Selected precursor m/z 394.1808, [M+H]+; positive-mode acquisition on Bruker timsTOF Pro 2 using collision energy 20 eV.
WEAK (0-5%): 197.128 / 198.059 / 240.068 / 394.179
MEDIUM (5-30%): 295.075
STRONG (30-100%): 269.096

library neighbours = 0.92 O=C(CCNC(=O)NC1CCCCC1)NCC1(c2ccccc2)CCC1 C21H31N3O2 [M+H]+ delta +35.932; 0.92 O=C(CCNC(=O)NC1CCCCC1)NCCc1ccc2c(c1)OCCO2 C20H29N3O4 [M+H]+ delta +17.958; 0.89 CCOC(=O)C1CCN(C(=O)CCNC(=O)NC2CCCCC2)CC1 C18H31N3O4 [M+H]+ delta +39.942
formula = C19H27N3O4S
precursor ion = C19H28N3O4S+
fragments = 295.075 C13H15N2O4S+; 269.096 C12H17N2O3S+; 198.059 C9H12NO2S+
smiles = O=C(NCCC(=O)N1CCS(=O)(=O)c2ccccc2C1)NC1CCCCC1
name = 3-cyclohexyl-1-[3-(1,1-dioxo-2,3,4,5-tetrahydro-1lambda6,4-benzothiazepin-4-yl)-3-oxopropyl]urea
